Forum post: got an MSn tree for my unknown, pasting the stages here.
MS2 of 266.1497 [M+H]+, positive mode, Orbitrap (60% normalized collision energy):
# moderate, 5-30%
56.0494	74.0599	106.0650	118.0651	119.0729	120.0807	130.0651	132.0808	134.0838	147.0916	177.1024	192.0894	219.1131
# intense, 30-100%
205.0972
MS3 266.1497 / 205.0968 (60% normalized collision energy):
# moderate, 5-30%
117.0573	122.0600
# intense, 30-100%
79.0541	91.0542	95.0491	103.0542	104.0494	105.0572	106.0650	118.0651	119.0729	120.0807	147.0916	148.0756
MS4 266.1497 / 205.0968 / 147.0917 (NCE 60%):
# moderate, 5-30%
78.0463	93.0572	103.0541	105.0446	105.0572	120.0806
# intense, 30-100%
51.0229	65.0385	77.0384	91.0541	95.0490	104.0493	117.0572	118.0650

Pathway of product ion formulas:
C13H20N3O3+, minus C2H7NO gives C11H13N2O2+, minus C2H2O2 gives C9H11N2+
- Deduce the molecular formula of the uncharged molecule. C13H19N3O3
- Propose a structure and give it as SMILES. NCC(O)CNc1ccc(N2CCOCC2=O)cc1
